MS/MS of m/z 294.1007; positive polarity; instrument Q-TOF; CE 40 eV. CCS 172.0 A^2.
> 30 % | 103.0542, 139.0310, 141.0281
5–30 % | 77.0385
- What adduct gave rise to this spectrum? [M+H]+
- Elemental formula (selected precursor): C14H17ClN3O2+
- Annotation, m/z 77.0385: C6H5+
- What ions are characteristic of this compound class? 77.0385 = phenyl
- What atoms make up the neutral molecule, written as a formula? C14H16ClN3O2
- Degrees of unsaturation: 8
- Candidate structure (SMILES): n1oc(CCC(=O)NC(C)c2ccc(Cl)cc2)nc1C
